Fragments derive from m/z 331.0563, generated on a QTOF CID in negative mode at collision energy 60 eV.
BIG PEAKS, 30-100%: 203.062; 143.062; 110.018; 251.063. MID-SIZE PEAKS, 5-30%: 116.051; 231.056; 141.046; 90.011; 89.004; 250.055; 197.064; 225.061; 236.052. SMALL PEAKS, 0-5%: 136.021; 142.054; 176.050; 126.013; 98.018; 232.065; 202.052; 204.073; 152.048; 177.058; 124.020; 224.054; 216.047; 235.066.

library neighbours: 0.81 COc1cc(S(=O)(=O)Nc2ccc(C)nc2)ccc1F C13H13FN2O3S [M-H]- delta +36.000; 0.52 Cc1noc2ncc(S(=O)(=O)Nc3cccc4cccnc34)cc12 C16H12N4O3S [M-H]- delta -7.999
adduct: [M-H]-
candidate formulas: C16H13FN2O3S (+1.5 ppm), C13H17ClF4OS (+3.3 ppm), C13H20ClF3S2 (-3.4 ppm), C16H8N6O3 (-6.7 ppm), C10H13ClF4N4O2 (-8.3 ppm); 97 CHNOPSFCl formulas within 10 ppm
formula: C16H13FN2O3S
fragments: 143.062 C9H7N2-, 141.046 C9H5N2-, 110.018 C6H3FO-
smiles: COc1cc(S(=O)(=O)Nc2cnc3ccccc3c2)ccc1F
name: 4-fluoro-3-methoxy-N-(quinolin-3-yl)benzene-1-sulfonamide
